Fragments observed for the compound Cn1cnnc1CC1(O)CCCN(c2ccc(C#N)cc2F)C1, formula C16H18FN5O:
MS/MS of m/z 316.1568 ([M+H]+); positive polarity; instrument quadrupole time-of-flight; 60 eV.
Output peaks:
Major:
98.0715 147.0357 149.0512 173.0519 199.0670 200.0740 215.0981
Moderate:
77.0390 79.0548 80.0620 100.0187 102.0342 120.0249 134.0402 148.0338 148.0870 155.0360 161.0516 186.0594 187.0665
CCS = 175.4
